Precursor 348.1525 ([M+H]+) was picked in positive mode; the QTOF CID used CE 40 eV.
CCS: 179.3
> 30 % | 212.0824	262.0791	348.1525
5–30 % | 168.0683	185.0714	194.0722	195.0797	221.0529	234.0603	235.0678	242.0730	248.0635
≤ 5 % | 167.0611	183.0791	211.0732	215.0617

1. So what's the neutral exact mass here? 347.1445
2. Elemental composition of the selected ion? C18H20F2N3O2+
3. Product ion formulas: 262.0791 C13H10F2N3O+; 235.0678 C12H9F2N2O+; 212.0824 C12H10N3O+
4. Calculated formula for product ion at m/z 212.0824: C12H10N3O+
5. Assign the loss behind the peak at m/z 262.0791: C5H10O
6. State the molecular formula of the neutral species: C18H19F2N3O2
7. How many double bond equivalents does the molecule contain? 10
8. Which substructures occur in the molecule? aniline nitrogen; nitrile; benzene ring; pyridine; morpholine
9. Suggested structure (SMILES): c1(C#N)cnc2ccc(OC(F)F)cc2c1N1CCOC(C(C)C)C1
